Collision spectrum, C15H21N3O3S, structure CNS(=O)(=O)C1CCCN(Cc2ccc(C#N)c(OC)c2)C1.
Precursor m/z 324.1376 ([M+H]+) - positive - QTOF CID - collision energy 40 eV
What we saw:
**dominant, >30%** 146.0606
**intermediate, 5-30%** 116.0495, 229.1339, 91.0548
**minor, <5%** 89.0389, 105.0337, 118.0653, 77.0388
